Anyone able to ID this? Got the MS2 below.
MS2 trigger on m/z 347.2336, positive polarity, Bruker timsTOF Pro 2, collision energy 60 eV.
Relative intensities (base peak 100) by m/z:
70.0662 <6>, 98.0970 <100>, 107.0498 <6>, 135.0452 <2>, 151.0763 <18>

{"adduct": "[M+H]+", "neutral_mass": "346.2256", "precursor_ion": "C20H31N2O3+", "fragments": "151.0763 C9H11O2+; 107.0498 C7H7O+; 98.0970 C6H12N+; 70.0662 C4H8N+", "diagnostic_ions": "107.0498 = hydroxybenzyl", "formula": "C20H30N2O3", "rdbe": "7", "groups": "amide, methoxy, tertiary amine, benzene ring, piperidine", "smiles": "COc1ccc(CCC2CCCCN2CC(=O)N2CCC2)cc1OC"}
